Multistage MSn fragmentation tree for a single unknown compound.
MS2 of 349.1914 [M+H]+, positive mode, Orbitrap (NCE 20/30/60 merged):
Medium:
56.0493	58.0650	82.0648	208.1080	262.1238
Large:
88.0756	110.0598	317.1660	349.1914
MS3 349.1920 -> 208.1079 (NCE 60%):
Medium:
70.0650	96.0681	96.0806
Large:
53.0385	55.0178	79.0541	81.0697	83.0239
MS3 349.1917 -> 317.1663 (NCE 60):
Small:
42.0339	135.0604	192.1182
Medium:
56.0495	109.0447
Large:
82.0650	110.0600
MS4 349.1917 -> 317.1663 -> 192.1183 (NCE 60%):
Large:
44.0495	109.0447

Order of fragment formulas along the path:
C19H26FN2O3+ -(CH4O)-> C18H22FN2O2+ -(C6H7NO2)-> C12H15FN+
formula	C19H25FN2O3
smiles	COCCN1CC(C(=O)N2CCCC2Cc2cccc(F)c2)CC1=O
